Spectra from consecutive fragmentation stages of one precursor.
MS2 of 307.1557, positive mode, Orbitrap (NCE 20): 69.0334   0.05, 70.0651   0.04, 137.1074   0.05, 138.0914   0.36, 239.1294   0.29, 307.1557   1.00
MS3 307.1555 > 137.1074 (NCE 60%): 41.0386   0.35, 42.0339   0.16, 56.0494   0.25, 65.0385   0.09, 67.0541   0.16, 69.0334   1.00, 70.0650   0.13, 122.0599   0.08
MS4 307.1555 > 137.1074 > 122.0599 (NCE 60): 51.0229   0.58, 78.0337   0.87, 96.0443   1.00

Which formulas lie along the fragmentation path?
C18H19N4O+ -(C10H6N2O)-> C8H13N2+
How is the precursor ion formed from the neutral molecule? [M+H]+. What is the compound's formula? C18H18N4O. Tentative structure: N#Cc1cnc2ccccc2c1N1CCN(C(=O)C2CC2)CC1.
